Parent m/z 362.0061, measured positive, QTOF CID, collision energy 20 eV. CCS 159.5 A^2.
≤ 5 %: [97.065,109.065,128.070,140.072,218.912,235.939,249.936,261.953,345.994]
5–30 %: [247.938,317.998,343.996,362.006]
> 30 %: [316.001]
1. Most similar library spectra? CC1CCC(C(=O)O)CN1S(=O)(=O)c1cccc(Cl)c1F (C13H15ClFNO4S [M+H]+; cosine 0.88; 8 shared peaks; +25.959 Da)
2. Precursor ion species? [M+H]+
3. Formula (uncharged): C13H16BrNO4S
4. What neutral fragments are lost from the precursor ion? H2O (water) to 343.996, CH2O2 (formic acid (or H2O + CO)) to 316.001
5. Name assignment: 1-(2-bromobenzenesulfonyl)-6-methylpiperidine-3-carboxylic acid
6. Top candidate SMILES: CC1CCC(C(=O)O)CN1S(=O)(=O)c1ccccc1Br
